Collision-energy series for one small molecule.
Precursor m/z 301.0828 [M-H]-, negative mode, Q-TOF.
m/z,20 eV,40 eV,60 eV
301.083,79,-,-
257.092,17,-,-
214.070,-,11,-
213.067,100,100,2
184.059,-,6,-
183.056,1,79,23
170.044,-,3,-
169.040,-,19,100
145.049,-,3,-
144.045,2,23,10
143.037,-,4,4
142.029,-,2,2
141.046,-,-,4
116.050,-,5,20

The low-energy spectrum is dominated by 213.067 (C12H9N2O2-), the high-energy spectrum by 169.040 (C10H5N2O-).
1. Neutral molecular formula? C15H14N2O5
2. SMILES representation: O=C(O)C1CN(C(=O)c2cc(O)nc3ccccc23)CCO1
